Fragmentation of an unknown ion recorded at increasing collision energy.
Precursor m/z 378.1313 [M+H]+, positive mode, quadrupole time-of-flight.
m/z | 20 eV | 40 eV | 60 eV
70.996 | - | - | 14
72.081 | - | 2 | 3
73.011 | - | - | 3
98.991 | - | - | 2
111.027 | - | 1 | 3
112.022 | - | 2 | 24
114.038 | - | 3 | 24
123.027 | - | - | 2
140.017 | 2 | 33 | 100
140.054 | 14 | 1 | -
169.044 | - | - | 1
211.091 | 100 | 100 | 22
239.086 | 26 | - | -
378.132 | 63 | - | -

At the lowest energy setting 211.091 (C10H15N2OS+) is the base peak; at the highest, 140.017 (C6H6NOS+) is.
formula: C18H23N3O2S2
name: 2,4-dimethyl-N-(1-oxo-1-{4H,5H,6H,7H-thieno[3,2-c]pyridin-5-yl}pentan-2-yl)-1,3-thiazole-5-carboxamide
smiles: CCCC(NC(=O)c1sc(C)nc1C)C(=O)N1CCc2sccc2C1
